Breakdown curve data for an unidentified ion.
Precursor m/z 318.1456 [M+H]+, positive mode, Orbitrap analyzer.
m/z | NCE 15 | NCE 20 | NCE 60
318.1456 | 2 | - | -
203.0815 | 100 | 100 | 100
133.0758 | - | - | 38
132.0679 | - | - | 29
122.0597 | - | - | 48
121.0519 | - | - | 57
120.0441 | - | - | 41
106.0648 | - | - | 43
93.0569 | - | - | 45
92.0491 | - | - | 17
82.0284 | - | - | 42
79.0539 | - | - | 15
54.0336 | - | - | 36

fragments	203.0815 C11H11N2O2+; 133.0758 C8H9N2+; 132.0679 C8H8N2+; 122.0597 C7H8NO+; 121.0519 C7H7NO+; 120.0441 C7H6NO+; 106.0648 C7H8N+; 93.0569 C6H7N+
formula	C16H19N3O4
smiles	Cc1cc(-n2c(C)cc(C(=O)N3CCCC3C(=O)O)c2C)no1
